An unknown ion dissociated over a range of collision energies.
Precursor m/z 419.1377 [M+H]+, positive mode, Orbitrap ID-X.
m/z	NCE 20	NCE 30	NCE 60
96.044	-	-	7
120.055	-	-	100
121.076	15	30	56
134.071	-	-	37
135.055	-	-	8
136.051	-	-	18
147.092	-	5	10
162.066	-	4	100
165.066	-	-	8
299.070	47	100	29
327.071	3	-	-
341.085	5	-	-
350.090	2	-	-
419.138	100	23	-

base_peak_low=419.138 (C22H20ClN6O+); base_peak_high=120.055 (C6H6N3+)
FRAGMENTS: 299.070 C15H12ClN4O+, 147.092 C9H11N2+, 134.071 C7H8N3+, 121.076 C7H9N2+, 120.055 C6H6N3+
FORMULA: C22H19ClN6O
NAME: 1-{3-[5-(4-CHLOROPHENYL)-1,3,4-OXADIAZOL-2-YL]PYRIDIN-2-YL}-4-(PYRIDIN-2-YL)PIPERAZINE
SMILES: Clc1ccc(-c2nnc(-c3cccnc3N3CCN(c4ccccn4)CC3)o2)cc1
